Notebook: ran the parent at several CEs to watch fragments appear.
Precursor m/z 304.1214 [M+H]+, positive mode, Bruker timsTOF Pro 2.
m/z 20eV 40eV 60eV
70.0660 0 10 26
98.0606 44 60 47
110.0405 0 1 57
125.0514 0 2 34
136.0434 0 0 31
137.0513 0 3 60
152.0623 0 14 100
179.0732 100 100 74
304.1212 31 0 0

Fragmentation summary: 179.0732 C8H8FN4+; 137.0513 C7H6FN2+; 136.0434 C7H5FN2+; 110.0405 C6H5FN+; 98.0606 C5H8NO+; 70.0660 C4H8N+
Deduce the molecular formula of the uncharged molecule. C14H14FN5O2
Identify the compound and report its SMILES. O=C1CCCC(C(=O)Nc2ccc(-c3nc[nH]n3)cc2F)N1
Molecule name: N-[2-fluoro-4-(1H-1,2,4-triazol-3-yl)phenyl]-6-oxopiperidine-2-carboxamide
